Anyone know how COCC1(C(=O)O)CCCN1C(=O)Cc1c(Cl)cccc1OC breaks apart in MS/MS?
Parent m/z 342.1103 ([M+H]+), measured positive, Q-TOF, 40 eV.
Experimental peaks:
m/z 82.0663 intensiteit 0.22 <C5H8N+>
m/z 110.0608 intensiteit 0.14 <C6H8NO+>
m/z 114.0921 intensiteit 1.00 <C6H12NO+>
m/z 125.0161 intensiteit 0.53 <C7H6Cl+>
m/z 127.0317 intensiteit 0.14 <C7H8Cl+>
m/z 128.0713 intensiteit 0.70 <C6H10NO2+>
m/z 155.0266 intensiteit 0.91 <C8H8ClO+>
m/z 160.0976 intensiteit 0.34 <C7H14NO3+>
Ion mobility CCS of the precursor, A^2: 171.2
